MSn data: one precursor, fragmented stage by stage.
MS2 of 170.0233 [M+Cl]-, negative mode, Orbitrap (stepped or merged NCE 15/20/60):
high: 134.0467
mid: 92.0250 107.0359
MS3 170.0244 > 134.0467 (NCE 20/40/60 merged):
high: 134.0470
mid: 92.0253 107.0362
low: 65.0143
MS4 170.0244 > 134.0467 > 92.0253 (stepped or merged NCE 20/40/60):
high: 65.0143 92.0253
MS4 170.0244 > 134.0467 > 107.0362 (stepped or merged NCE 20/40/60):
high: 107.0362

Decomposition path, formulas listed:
C5H5ClN5- -(ClH)-> C5H4N5- -(CH2N2)-> C4H2N3-
C5H5ClN5- -(ClH)-> C5H4N5- -(CHN)-> C4H3N4-
Question: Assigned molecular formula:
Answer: C5H5N5
Question: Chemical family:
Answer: Purines and purine derivatives
Question: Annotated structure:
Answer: Nc1ncnc2nc[nH]c12
Question: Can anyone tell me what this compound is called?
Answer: adenine
Question: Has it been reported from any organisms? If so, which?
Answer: Homo sapiens, Escherichia coli and 5 more
